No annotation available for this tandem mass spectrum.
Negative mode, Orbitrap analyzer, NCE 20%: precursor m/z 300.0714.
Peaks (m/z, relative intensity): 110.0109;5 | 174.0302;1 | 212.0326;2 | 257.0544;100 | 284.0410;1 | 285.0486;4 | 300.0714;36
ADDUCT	[M-H]-
FRAGMENTS	285.0486 C10H6F3N5O2-; 110.0109 C2N5O-
NEUTRAL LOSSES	CH3 (a methyl radical) to 285.0486
FORMULA	C11H10F3N5O2
RDBE	8
SMILES	COC(C(=O)Nc1nn[nH]n1)c1ccccc1C(F)(F)F
